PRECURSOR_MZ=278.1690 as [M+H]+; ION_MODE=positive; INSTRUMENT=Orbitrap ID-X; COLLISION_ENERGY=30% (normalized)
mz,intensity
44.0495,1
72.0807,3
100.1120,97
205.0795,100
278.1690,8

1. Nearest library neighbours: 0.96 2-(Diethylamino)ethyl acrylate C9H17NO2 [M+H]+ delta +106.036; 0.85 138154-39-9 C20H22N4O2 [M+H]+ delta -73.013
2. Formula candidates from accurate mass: C15H23N3S (+1.6 ppm), C12H24FN3OS (-2.5 ppm), C14H25ClFNO (+3.1 ppm), C13H25FNO2P (+3.7 ppm), C14H28ClNS (-5.0 ppm)
3. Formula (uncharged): C15H23N3S
4. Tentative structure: CCN(CC)CCNc1nc2c(C)ccc(C)c2s1
